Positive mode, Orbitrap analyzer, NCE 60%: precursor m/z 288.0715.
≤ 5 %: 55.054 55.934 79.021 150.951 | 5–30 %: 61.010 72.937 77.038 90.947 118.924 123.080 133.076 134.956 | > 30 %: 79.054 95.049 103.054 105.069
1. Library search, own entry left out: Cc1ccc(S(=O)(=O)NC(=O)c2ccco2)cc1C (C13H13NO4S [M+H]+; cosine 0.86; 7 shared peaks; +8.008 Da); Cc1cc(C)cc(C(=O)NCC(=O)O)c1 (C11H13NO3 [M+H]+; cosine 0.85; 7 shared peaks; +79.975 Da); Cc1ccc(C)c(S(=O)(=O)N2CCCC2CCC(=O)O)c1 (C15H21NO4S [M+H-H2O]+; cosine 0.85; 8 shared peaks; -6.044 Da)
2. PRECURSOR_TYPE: [M+H]+
3. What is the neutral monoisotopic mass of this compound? 287.0650
4. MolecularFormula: C12H17NO3S2
5. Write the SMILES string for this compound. CCc1cccc(S(=O)(=O)N=S2(=O)CCCC2)c1
